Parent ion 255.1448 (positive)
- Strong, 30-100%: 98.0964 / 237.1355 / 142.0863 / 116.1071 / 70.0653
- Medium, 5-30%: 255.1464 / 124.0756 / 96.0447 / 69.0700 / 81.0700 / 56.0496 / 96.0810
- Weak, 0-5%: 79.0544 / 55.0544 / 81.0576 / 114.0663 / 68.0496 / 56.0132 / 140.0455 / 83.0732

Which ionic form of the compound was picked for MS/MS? [M+H]+
Which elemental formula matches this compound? C11H18N4O3
Top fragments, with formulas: 237.1355 C11H17N4O2+, 142.0863 C7H12NO2+, 116.1071 C6H14NO+, 98.0964 C6H12N+, 70.0653 C4H8N+
SMILES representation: Cc1nc(CNC(=O)N2CCCC(C)(O)C2)no1
Instrument: Orbitrap ID-X
Energy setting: stepped or merged NCE 15/20/60
